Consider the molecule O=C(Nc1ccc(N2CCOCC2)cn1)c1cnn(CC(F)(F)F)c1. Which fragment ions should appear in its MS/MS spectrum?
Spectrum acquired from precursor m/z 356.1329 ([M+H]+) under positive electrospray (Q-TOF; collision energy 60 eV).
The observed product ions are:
strong (>30%): 177.0273
medium (5-30%): 157.0214 92.0500 163.0874
weak (<5%): 93.0449 119.0605 80.0497 137.0710 133.0763 108.0319 135.0920 107.0606 91.0294 106.0655 110.0212 95.0613
